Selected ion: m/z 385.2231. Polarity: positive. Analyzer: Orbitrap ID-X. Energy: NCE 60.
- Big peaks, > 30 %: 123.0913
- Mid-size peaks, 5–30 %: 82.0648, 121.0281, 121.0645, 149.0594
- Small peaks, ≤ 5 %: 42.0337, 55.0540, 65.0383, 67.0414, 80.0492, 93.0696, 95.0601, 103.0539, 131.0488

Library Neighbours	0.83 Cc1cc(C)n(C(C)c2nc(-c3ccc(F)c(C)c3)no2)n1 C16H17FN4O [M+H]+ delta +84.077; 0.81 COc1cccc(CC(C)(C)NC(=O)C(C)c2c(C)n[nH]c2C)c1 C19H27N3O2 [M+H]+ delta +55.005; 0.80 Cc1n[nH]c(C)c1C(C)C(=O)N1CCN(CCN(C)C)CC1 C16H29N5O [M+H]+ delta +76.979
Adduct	[M+H]+
Formula	C21H28N4O3
Fragments	149.0594 C9H9O2+, 123.0913 C7H11N2+, 121.0645 C8H9O+, 121.0281 C7H5O2+, 82.0648 C5H8N+
Smiles	CCOc1ccccc1C(=O)N1CCCC1C(=O)NC(C)c1cn(C)nc1C
